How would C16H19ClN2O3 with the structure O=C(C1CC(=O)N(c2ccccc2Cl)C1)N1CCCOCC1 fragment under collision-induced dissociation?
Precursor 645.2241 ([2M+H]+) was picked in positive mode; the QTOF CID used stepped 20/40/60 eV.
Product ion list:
323.116|1.00(C16H20ClN2O3+) 184.097|0.26(C9H14NO3+) 156.103|0.03(C8H14NO2+) 140.027|0.31(C7H7ClN+).
CCS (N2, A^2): 246.6
